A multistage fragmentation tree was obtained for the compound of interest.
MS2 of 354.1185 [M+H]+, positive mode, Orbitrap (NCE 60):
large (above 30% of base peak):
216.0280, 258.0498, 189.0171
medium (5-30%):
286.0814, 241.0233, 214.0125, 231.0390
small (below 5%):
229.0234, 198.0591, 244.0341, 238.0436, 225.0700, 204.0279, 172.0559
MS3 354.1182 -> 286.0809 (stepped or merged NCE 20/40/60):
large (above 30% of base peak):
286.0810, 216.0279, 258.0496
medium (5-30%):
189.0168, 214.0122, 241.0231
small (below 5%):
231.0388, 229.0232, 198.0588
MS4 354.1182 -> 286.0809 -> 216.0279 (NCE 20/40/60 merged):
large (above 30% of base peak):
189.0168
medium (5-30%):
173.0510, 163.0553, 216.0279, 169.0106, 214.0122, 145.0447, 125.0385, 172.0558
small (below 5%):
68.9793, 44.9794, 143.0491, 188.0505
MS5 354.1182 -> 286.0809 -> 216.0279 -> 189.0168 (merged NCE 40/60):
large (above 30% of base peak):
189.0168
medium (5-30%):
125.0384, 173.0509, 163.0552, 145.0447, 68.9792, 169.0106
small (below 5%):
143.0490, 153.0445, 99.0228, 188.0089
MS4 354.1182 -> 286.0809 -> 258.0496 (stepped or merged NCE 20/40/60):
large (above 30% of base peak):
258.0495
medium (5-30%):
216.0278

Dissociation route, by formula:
C18H17FN5S+ -(C3H4N2)-> C15H13FN3S+ -(C2H4)-> C13H9FN3S+
Formula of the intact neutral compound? C18H16FN5S. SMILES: Fc1ccc(-c2csc3ncnc(NCCCn4ccnc4)c23)cc1.
